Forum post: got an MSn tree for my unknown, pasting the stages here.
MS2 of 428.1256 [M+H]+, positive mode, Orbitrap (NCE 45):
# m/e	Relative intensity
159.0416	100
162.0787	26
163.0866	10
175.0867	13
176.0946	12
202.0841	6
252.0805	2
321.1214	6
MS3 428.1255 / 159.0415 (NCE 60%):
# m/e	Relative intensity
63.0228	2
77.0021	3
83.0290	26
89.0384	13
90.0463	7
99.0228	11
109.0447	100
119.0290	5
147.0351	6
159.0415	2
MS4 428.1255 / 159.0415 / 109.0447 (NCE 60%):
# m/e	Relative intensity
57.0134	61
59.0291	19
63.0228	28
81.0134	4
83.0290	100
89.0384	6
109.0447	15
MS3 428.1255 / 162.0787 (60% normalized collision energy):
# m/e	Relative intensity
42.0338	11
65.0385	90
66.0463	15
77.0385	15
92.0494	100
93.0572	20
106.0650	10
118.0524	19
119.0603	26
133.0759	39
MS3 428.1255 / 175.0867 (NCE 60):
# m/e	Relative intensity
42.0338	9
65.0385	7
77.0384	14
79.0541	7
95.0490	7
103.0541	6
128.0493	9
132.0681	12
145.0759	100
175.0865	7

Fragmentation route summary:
C19H21F3N3O3S+, minus C11H15N3O3S gives C8H6F3+, minus CF2 gives C7H6F+
C19H21F3N3O3S+, minus C10H11F3NO2S gives C9H10N2O+
C19H21F3N3O3S+, minus C9H10F3NO2S gives C10H11N2O+
Neutral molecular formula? C19H20F3N3O3S. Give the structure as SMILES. Cc1nn(CCNS(=O)(=O)Cc2ccc(C(F)(F)F)cc2)c(C)c1-c1ccco1.
